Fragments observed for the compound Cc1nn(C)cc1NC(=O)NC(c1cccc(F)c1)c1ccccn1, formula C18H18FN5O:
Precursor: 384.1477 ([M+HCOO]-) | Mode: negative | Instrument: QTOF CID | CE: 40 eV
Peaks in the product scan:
dominant [> 30 %] at m/z 103.030; 201.083; 227.063.
intermediate [5–30 %] at m/z 95.031; 110.072; 120.025.
minor [≤ 5 %] at m/z 95.025; 136.051; 226.053.
